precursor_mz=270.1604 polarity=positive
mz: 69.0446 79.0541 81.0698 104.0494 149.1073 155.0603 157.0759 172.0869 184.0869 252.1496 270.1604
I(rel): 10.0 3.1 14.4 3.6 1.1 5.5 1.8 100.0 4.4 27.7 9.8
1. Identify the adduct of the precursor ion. [M+H]+
2. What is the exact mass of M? 269.1528
3. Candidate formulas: C8H21ClFN7 (+0.1 ppm), C16H19N3O (+1.2 ppm), C13H20FN3O2 (-3.1 ppm), C8H23N5O3S (+3.6 ppm); 5 CHNOPSFCl formulas within 5 ppm
4. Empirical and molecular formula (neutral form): C16H19N3O
5. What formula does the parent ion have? C16H20N3O+
6. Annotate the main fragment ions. 252.1496 C16H18N3+; 184.0869 C11H10N3+; 172.0869 C10H10N3+; 155.0603 C10H7N2+; 81.0698 C6H9+; 79.0541 C6H7+
7. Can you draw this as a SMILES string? OC1CCCCC1Nc1ccnc(-c2ccccc2)n1
8. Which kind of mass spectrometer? Orbitrap ID-X
9. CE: NCE 45
